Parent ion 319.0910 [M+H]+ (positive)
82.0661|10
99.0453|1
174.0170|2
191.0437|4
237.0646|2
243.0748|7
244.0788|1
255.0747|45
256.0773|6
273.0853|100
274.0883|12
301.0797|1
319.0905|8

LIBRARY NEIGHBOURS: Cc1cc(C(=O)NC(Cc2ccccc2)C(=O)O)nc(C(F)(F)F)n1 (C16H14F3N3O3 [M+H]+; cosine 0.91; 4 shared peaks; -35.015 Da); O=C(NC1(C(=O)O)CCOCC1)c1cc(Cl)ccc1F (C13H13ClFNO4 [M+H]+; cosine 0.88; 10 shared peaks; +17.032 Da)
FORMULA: C13H13F3N2O4
PRECURSOR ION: C13H14F3N2O4+
FRAGMENTS: 273.0853 C12H12F3N2O2+; 255.0747 C12H10F3N2O+; 243.0748 C11H10F3N2O+; 191.0437 C7H6F3N2O+; 82.0661 C5H8N+
NEUTRAL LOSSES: CH2O2 (formic acid (or H2O + CO)) to 273.0853
GROUPS: carboxylic acid, amide, pyridine, trifluoromethyl
SMILES: O=C(NC1(C(=O)O)CCOCC1)c1ccc(C(F)(F)F)cn1
INSTRUMENT: Bruker timsTOF Pro 2
COLLISION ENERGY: 20 eV
CCS: 165.7
